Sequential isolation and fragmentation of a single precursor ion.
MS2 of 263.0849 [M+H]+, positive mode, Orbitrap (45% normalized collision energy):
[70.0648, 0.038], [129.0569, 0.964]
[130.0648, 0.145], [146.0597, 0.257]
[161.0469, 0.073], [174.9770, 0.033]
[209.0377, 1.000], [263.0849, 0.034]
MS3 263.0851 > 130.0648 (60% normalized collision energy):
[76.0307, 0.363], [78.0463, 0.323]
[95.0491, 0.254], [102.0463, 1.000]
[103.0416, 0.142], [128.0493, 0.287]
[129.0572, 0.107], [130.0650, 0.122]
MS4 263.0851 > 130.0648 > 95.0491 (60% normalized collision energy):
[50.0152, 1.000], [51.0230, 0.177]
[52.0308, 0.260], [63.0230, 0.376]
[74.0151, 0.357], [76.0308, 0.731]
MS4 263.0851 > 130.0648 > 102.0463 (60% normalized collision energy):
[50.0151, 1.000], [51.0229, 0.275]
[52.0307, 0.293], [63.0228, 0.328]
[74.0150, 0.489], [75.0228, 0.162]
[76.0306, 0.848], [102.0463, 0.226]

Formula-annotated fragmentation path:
C13H15N2O2S+ -(C4H7NO2S)-> C9H8N+ -(CH2N)-> C8H6+
1. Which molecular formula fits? C13H14N2O2S
2. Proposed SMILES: O=S(=O)(NCC1CC1)c1ccc2ncccc2c1
